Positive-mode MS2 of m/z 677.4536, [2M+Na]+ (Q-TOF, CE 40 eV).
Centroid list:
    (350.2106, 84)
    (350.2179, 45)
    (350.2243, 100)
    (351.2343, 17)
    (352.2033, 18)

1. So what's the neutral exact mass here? 327.2311
2. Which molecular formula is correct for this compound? C20H29N3O
3. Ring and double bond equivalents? 8
